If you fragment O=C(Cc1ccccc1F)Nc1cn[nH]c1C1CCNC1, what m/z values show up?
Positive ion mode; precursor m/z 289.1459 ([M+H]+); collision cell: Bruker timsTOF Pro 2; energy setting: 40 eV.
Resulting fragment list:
80.0500  5
92.0497  3
97.0767  9
107.0608  10
109.0451  100
109.0768  5
119.0607  10
123.0609  6
124.0874  56
134.0718  6
136.0877  14
153.1142  18
161.0825  7
162.0902  5
228.0934  4
260.1207  13
